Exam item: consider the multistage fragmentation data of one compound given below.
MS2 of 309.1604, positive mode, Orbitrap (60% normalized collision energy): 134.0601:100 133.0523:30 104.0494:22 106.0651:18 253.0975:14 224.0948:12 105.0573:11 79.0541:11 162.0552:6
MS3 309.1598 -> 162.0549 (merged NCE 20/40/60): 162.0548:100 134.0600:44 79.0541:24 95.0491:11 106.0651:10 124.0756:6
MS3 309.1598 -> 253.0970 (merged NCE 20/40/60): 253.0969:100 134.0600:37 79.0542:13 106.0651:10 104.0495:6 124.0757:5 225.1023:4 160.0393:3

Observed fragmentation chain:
C19H21N2O2+ -(C10H13N)-> C9H8NO2+
C19H21N2O2+ -(C4H8)-> C15H13N2O2+
Adduct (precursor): [M+H]+. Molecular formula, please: C19H20N2O2. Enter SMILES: c1c(C(=O)N(CCCC)c2ccccc2)oc2ccc(C)nc12.
